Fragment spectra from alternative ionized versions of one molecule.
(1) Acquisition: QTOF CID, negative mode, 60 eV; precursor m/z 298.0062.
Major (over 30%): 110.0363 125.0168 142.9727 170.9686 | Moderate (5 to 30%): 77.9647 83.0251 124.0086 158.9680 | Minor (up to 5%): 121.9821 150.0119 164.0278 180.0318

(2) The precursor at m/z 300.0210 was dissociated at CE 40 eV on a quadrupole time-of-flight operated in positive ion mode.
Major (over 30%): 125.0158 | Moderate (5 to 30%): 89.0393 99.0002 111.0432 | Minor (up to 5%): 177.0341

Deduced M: 299.0135 from 298.0062 as [M-H]-, 299.0137 from 300.0210 as [M+H]+.
{"formula": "C11H10ClN3O3S", "fragments": "from the [M-H]- precursor, 170.9686 C7H4ClOS-; 158.9680 C6H4ClOS-; 142.9727 C6H4ClS-; 125.0168 C7H6Cl-; 110.0363 C4H4N3O-", "smiles": "Cc1cc(Cl)ccc1S(=O)(=O)Nc1ccc(O)nn1"}
